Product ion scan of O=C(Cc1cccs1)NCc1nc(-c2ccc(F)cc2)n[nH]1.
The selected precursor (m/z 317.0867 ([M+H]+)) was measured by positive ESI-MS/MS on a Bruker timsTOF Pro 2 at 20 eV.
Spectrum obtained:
mz | 97.0112 | 122.0412 | 125.0037 | 125.0072 | 142.0331 | 176.0626 | 193.0876 | 194.0952 | 299.0745 | 317.0865
int | 3 | 2 | 9 | 2 | 3 | 34 | 100 | 5 | 16 | 72
Collision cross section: 174.3
